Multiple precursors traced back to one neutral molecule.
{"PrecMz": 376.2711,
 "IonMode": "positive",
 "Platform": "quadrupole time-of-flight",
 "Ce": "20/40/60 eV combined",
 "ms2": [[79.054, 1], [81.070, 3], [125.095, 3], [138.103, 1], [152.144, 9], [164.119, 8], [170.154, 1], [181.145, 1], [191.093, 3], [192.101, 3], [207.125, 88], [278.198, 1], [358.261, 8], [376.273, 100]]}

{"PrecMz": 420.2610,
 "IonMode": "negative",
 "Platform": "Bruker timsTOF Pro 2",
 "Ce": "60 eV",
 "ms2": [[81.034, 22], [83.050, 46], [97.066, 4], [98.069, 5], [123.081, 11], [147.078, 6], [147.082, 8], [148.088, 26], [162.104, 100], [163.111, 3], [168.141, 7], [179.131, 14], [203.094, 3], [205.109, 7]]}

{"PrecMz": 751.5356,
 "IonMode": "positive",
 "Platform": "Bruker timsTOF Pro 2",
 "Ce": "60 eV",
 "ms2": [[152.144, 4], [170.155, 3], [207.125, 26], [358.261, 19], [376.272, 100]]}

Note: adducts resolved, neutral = 375.2638 from 376.2711 as [M+H]+, 375.2628 from 420.2610 as [M+HCOO]-, 375.2642 from 751.5356 as [2M+H]+.
Formula	C20H33N5O2
Fragments	from the [2M+H]+ precursor, 376.272 C20H34N5O2+, 358.261 C20H32N5O+, 207.125 C10H15N4O+, 152.144 C10H18N+
Smiles	CC(C)c1nnc2n1CC(NC(=O)N1CC(C)(C)OC3(CCCC3)C1)CC2
